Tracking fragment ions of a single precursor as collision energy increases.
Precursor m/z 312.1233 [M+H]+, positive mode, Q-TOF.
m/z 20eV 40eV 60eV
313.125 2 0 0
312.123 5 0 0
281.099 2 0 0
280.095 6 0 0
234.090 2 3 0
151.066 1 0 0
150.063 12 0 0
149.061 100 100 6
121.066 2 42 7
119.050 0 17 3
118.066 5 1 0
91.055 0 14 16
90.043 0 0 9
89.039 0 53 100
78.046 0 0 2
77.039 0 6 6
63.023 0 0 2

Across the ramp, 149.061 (C9H9O2+) is the base peak at the low end and 89.039 (C7H5+) at the high end.
Main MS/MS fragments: 149.061 C9H9O2+; 121.066 C8H9O+; 119.050 C8H7O+; 91.055 C7H7+; 89.039 C7H5+. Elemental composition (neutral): C18H17NO4. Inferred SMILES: COCc1cccc(C(=O)N2CC(C(=O)O)c3ccccc32)c1.
